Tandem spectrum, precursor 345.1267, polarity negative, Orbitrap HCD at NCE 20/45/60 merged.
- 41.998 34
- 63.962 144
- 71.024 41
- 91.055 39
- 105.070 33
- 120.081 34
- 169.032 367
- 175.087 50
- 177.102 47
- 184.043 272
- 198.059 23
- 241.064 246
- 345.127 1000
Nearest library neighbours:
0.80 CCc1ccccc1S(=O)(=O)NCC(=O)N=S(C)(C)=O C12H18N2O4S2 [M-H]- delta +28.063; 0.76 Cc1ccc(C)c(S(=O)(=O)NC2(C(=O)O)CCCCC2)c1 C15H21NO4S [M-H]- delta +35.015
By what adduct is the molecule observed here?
[M-H]-
Formula:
C18H22N2O3S
Substructure-indicative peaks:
41.998 = cyanate
rdbe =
9
Groups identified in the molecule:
amide; sulfonamide; benzene ring
Write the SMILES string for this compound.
Cc1ccc(C)c(S(=O)(=O)NCC(=O)NCCc2ccccc2)c1
